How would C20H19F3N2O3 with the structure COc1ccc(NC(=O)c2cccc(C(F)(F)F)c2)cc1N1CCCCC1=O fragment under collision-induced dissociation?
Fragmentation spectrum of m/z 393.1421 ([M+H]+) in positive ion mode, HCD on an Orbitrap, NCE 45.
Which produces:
m/z         intensidade atribuição
160.076     999         C10H10NO+
373.135     774         C20H19F2N2O3+
375.131     763         C20H18F3N2O2+
155.030     446         C8H5F2O+
173.021     416         C8H4F3O+
274.068     319         C15H10F2NO2+
337.116     306         C17H16F3N2O2+
349.115     224         C18H16F3N2O2+
319.125     206         C17H17F2N2O2+
204.102     135         C12H14NO2+
189.078     135         C11H11NO2+
393.142     125         C20H20F3N2O3+
